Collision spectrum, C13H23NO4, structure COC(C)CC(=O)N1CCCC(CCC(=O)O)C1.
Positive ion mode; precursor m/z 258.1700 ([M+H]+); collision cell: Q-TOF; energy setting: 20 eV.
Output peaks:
strong (>30%): 140.1078 226.1444 258.1708
medium (5-30%): 158.1182
weak (<5%): 138.0922 96.0816 166.0869 208.1336
